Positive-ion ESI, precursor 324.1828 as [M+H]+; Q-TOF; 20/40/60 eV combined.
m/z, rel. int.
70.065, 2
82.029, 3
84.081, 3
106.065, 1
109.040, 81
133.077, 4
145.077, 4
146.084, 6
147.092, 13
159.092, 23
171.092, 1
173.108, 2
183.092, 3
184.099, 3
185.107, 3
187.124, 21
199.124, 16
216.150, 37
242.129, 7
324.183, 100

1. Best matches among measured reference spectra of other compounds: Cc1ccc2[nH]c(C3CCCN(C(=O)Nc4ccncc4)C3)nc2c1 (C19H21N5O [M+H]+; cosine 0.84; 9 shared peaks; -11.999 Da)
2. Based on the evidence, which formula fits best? C18H21N5O
3. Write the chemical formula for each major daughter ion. 216.150 C13H18N3+; 159.092 C10H11N2+; 109.040 C5H5N2O+
4. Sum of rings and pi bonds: 11
5. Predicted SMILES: Cc1ccc2[nH]c(C3CCCN(C(=O)c4cn[nH]c4C)C3)nc2c1
